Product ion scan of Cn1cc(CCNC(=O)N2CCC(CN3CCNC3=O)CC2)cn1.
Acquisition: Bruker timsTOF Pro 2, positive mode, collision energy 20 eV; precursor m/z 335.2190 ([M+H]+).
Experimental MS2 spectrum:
STRONG [above 30% of base peak]	184.145,210.124,335.219
WEAK [below 5%]	99.056
CCS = 170.1
